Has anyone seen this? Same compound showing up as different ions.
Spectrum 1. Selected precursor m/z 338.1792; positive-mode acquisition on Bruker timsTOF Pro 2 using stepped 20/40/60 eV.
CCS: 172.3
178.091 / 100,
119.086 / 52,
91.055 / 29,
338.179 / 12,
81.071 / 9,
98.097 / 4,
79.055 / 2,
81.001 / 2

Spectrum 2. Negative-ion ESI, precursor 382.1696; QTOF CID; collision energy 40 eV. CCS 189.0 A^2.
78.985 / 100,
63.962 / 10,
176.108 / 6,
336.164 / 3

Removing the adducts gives 337.1719 from 338.1792 as [M+H]+; 337.1714 from 382.1696 as [M+HCOO]-.
Neutral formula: C18H27NO3S. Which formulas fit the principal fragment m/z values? from the [M+H]+ precursor, 178.091 C7H16NO2S+, 119.086 C9H11+, 98.097 C6H12N+, 81.071 C6H9+. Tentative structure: CC(C)(CC(=O)NC1CCCCC1S(C)(=O)=O)c1ccccc1.
